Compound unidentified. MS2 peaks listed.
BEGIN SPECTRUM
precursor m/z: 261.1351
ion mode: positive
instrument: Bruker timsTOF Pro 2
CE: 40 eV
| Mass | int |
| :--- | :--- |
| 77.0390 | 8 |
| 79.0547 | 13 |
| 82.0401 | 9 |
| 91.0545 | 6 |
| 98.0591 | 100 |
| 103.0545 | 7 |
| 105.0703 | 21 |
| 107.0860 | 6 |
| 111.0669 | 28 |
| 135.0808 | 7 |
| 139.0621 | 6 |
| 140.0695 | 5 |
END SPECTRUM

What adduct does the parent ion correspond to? [M+H]+. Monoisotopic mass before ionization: 260.1273. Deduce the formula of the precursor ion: C13H17N4O2+. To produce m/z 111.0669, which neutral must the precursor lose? C9H10O2. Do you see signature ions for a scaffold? 91.0545 = benzyl/tropylium, 77.0390 = phenyl. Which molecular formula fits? C13H16N4O2. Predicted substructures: amide, benzene ring. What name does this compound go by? 2-(4-ethylphenoxy)-N-(5-methyl-1H-1,2,4-triazol-3-yl)acetamide. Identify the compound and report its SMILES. O=C(COc1ccc(CC)cc1)Nc1n[nH]c(C)n1.
